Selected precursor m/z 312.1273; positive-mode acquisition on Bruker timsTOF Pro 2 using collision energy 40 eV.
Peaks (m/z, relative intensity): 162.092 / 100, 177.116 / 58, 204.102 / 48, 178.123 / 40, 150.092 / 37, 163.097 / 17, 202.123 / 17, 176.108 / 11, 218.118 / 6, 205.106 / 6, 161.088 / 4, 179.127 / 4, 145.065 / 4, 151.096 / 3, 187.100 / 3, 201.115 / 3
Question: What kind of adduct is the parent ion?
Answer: [M+H]+
Question: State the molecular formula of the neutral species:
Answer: C15H21NO4S
Question: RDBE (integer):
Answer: 6
Question: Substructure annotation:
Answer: amide; sulfone; methoxy; benzene ring
Question: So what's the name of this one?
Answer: 2-methanesulfonyl-1-(8-methoxy-5-methyl-1,2,3,4-tetrahydroquinolin-1-yl)propan-1-one
Question: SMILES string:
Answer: COc1ccc(C)c2c1N(C(=O)C(C)S(C)(=O)=O)CCC2
